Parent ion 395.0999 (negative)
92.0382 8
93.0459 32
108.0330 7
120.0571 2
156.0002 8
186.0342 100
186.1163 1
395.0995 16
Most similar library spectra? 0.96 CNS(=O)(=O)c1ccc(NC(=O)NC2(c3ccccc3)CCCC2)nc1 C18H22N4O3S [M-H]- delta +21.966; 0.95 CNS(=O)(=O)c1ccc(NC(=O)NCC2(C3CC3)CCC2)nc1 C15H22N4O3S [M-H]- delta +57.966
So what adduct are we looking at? [M-H]-
Molecular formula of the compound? C17H18F2N4O3S
Give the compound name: 3-{[1-(2,4-difluorophenyl)cyclopropyl]methyl}-1-[5-(methylsulfamoyl)pyridin-2-yl]urea
Putative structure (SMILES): CNS(=O)(=O)c1ccc(NC(=O)NCC2(c3ccc(F)cc3F)CC2)nc1
Which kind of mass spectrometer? Bruker timsTOF Pro 2
Collision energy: 20/40/60 eV combined
CCS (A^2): 192.2
